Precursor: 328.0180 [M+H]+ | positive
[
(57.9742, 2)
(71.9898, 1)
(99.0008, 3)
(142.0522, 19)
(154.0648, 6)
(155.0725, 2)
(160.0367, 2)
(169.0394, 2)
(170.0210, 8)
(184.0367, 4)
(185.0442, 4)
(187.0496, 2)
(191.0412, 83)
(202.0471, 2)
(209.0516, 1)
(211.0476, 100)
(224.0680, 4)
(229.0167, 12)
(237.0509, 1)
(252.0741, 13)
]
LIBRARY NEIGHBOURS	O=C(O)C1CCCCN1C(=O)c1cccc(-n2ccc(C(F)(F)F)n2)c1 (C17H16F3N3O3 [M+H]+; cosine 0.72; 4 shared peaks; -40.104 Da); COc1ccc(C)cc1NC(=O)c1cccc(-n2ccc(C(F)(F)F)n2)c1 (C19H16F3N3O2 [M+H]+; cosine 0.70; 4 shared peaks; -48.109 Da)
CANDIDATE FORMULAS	C13H8F3N3S2 (-1.4 ppm), C9H9Cl2F2N5O2 (+1.8 ppm), C8H9ClF2N5O3P (+2.3 ppm), C11H15Cl2NO4S (+2.6 ppm), C8H12ClFN5O2PS (-4.5 ppm); 46 CHNOPSFCl formulas within 5 ppm
FORMULA	C13H8F3N3S2
FRAGMENTS	229.0167 C10H6F3NS+
GROUPS	benzene ring, pyridine, trifluoromethyl
SMILES	c1(Sc2ccnc3cc(C(F)(F)F)ccc23)nnc(C)s1
INSTRUMENT	Orbitrap ID-X
COLLISION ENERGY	60% (normalized)
